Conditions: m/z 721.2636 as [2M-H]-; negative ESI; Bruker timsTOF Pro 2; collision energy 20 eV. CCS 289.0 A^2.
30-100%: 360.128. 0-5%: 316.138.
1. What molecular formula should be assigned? C17H17F2N5O2
2. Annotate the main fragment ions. 360.128 C17H16F2N5O2-
3. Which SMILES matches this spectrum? CC(C)n1ncc2c(C(=O)O)cc(C=Cc3cn(C)nc3C(F)F)nc21
